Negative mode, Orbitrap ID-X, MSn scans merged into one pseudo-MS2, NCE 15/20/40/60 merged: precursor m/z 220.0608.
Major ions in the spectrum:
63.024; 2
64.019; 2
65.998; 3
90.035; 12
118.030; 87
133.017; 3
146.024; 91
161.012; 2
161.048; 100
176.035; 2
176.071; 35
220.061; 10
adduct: [M-H]-
formula: C11H11NO4
smiles: COc1cc(OC)c2[nH]c(C(=O)O)cc2c1
